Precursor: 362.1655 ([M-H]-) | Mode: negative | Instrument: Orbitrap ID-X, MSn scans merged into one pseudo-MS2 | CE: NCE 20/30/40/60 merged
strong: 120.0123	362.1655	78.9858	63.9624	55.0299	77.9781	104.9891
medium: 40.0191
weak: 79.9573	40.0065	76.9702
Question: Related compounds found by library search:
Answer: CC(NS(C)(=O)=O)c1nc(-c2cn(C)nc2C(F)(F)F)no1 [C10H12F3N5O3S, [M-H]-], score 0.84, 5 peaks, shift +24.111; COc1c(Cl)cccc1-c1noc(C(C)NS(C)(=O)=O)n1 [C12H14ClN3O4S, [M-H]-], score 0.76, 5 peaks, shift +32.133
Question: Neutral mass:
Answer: 363.1729
Question: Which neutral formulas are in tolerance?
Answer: C17H25N5O2S (-0.3 ppm), C17H31ClNO3P (-0.6 ppm), C15H27FN3O4P (+1.3 ppm), C11H28Cl2FN7O (+3.1 ppm), C12H20F3N9O (-4.2 ppm); 26 CHNOPSFCl formulas within 5 ppm
Question: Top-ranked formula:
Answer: C17H25N5O2S
Question: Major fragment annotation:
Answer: 120.0123 C3H6NO2S-, 104.9891 C2H3NO2S-, 78.9858 CH3O2S-, 77.9781 CH2O2S-, 63.9624 O2S-
Question: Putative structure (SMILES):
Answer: Cc1ccc(C2CCN(c3nnc(C(C)NS(C)(=O)=O)n3C)C2)cc1
